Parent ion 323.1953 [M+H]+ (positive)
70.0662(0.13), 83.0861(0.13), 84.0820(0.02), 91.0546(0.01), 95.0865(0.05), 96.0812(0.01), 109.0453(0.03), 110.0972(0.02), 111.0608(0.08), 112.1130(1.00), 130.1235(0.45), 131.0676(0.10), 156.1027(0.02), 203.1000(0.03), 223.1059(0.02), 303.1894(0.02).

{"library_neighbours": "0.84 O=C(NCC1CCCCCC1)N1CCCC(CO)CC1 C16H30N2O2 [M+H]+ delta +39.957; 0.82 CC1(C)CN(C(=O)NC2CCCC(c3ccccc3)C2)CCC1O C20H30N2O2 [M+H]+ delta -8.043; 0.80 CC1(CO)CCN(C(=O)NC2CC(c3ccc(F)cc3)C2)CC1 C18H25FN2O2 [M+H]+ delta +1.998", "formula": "C15H25F3N2O2", "groups": "alcohol; urea; piperidine; trifluoromethyl", "smiles": "CC(O)C1CCN(C(=O)NC(C2CCCC2)C(F)(F)F)CC1", "instrument": "Bruker timsTOF Pro 2", "collision_energy": "40 eV", "ccs": "173.0"}
